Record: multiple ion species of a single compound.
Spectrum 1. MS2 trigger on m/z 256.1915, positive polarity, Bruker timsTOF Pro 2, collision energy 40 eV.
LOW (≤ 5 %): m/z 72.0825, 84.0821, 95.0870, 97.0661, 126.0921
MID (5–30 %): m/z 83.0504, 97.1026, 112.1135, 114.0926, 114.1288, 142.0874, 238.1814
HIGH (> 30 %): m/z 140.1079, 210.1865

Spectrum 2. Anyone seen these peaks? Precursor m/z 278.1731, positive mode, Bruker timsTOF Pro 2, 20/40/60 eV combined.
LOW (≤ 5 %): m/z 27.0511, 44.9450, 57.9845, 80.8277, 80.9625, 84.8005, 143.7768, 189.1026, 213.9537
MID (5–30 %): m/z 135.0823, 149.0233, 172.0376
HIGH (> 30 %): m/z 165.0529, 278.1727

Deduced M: 255.1842 from 256.1915 as [M+H]+, 255.1839 from 278.1731 as [M+Na]+.
FORMULA	C14H25NO3
FRAGMENTS	from the [M+H]+ precursor, 210.1865 C13H24NO+, 140.1079 C8H14NO+, 114.1288 C7H16N+, 112.1135 C7H14N+, 97.1026 C7H13+
SMILES	C1(C)CCC(C)N(C(=O)CC(C)(C)CC(=O)O)C1
NAME	5-(2,5-dimethylpiperidin-1-yl)-3,3-dimethyl-5-oxopentanoic acid
